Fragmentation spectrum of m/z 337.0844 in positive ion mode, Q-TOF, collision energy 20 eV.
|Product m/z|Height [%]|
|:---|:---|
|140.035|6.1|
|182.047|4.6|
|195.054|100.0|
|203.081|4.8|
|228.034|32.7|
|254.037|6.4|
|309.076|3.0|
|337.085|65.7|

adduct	[M+Na]+
formula	C14H14N6OS
precursor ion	C14H14N6NaOS+
fragments	228.034 C10H6N5S+, 195.054 C10H8N2NaO+, 140.035 C7H5N2Na+
smiles	N#Cc1ccccc1NC(=O)CCSc1nnnn1C1CC1
